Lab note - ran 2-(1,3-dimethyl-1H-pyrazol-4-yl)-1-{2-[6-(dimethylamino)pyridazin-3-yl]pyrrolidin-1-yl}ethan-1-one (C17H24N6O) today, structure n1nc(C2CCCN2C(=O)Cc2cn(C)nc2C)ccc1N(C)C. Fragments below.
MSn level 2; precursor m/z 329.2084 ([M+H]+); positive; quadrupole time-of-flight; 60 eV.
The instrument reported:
moderate (5-30%): 176.119 / 118.066 / 91.054 / 93.058 / 160.089 / 70.065 / 146.072
intense (>30%): 109.076 / 132.069 / 118.053 / 161.095 / 131.061
Ion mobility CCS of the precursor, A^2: 171.9
